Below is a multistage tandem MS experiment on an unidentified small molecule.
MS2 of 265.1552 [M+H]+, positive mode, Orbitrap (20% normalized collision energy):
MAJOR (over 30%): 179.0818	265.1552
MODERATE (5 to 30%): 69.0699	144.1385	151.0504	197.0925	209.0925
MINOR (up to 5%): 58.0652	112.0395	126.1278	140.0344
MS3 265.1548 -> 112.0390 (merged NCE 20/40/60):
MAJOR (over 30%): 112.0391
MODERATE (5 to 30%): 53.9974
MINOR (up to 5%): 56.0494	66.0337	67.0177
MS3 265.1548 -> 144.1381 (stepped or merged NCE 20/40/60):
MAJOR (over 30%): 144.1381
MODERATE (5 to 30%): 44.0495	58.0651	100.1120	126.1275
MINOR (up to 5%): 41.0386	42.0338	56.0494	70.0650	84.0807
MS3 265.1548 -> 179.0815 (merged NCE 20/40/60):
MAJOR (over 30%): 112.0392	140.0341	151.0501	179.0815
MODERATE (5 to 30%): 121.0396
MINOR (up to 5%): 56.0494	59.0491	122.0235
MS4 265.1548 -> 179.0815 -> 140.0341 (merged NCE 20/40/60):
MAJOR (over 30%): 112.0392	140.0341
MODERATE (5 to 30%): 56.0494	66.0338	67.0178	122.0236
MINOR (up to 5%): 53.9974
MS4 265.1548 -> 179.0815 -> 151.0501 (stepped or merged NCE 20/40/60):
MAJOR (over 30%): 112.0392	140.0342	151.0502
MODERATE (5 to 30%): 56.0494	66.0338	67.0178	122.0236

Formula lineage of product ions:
C14H21N2O3+ -(C9H15NO)-> C5H6NO2+
C14H21N2O3+ -(C6H3NO2)-> C8H18NO+
C14H21N2O3+ -(C5H10O)-> C9H11N2O2+ -(C2H4)-> C7H7N2O2+
Q: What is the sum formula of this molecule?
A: C14H20N2O3
Q: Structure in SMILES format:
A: CC(C)C1CN(C(=O)c2ncccc2O)CCCO1
Q: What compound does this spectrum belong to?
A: 2-[2-(propan-2-yl)-1,4-oxazepane-4-carbonyl]pyridin-3-ol
